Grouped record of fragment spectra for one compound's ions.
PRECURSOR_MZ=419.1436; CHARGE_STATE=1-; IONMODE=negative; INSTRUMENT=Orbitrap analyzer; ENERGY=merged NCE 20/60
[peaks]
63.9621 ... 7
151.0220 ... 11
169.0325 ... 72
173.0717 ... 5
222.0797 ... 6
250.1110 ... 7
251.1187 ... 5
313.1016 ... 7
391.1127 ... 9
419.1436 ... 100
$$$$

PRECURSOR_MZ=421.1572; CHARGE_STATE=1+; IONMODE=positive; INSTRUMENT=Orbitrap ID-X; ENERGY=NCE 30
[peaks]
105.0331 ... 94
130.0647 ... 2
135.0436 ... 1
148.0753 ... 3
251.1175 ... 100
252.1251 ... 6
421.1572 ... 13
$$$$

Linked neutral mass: 420.1509 from 419.1436 as [M-H]-; 420.1499 from 421.1572 as [M+H]+
Formula	C24H24N2O3S
Fragments	from the [M-H]- precursor, 391.1127 C22H19N2O3S-, 313.1016 C17H17N2O2S-, 169.0325 C8H9O2S-, 151.0220 C8H7OS-, 63.9621 O2S-
Smiles	S(=O)(=O)(Nc1ccc2c(c1)CCCN2C(=O)c1ccccc1)c1cc(C)ccc1C
